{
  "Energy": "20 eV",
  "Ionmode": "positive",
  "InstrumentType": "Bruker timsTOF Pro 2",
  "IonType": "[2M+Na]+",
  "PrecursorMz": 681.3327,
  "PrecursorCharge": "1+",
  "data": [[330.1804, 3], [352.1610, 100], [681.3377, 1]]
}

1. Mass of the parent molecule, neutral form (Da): 329.1715
2. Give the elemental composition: C16H22F3N3O
3. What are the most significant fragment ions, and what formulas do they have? 352.1610 C16H22F3N3NaO+
